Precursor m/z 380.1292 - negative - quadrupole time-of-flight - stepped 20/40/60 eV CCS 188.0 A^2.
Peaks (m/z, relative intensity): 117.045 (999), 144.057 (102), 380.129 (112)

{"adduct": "[M-H]-", "formula": "C20H20ClN5O", "smiles": "C(Nc1ccc(Cl)cc1C(=O)N1CCCC1)c1ncnn1-c1ccccc1"}
